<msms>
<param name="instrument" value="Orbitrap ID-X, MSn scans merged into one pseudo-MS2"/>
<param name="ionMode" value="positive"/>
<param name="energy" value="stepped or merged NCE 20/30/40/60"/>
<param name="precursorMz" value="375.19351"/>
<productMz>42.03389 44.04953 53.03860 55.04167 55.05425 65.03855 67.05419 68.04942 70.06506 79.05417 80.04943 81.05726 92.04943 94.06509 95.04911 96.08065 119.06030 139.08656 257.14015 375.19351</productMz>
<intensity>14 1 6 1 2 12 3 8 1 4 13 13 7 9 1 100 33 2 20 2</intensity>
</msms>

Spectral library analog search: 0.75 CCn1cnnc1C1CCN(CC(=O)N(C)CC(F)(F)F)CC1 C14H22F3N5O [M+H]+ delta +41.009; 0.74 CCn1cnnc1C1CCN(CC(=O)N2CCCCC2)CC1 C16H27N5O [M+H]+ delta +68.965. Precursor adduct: [M+H]+. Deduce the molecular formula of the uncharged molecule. C21H22N6O. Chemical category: Benzene and substituted derivatives / N-phenylureas. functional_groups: tertiary amine, nitrile, urea, benzene ring, piperidine, imidazole. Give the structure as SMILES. CN1CCC(NC(=O)Nc2ccc(C#N)cc2)CC1c1nc2ccccc2[nH]1. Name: Glasdegib.
